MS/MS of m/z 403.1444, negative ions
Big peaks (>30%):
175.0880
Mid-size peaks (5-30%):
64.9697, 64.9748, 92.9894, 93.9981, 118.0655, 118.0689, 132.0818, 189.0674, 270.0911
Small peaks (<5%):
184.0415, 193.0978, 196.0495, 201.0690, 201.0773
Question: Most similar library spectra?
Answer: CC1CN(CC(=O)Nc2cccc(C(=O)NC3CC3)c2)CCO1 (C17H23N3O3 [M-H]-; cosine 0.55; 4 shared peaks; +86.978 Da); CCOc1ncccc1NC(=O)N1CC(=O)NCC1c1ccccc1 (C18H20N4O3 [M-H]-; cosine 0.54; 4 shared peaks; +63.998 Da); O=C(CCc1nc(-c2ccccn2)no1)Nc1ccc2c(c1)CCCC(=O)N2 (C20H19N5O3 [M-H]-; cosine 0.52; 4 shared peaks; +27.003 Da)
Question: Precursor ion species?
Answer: [M-H]-
Question: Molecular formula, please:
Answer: C19H24N4O4S
Question: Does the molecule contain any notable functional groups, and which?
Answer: amide, sulfonamide, urea, benzene ring
Question: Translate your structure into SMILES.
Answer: CNS(=O)(=O)Cc1ccc(CNC(=O)CNC(=O)NCc2ccccc2)cc1
Question: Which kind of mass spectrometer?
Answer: Bruker timsTOF Pro 2
Question: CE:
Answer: 40 eV
Question: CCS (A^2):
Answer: 186.7
